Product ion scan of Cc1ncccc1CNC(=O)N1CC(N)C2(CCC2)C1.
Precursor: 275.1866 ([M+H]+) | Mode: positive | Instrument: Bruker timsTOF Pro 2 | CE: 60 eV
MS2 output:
strong (>30%): 106.066 [C7H8N+] 107.073 [C7H9N+]
medium (5-30%): 77.039 [C6H5+] 78.034 [C5H4N+] 79.055 [C6H7+] 91.055 [C7H7+] 149.072 [C8H9N2O+]
weak (<5%): 81.069 [C6H9+] 85.040 [C3H5N2O+] 94.065 [C6H8N+]
Collision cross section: 171.5
